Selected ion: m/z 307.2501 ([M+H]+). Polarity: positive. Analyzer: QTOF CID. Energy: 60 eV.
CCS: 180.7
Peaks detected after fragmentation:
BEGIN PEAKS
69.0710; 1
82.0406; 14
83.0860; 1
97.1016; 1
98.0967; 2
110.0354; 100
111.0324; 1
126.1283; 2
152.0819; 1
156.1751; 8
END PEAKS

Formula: C17H30N4O
Smiles: CCC1(CC)CCCN(C(=O)Nc2ccn(C(C)C)n2)CC1
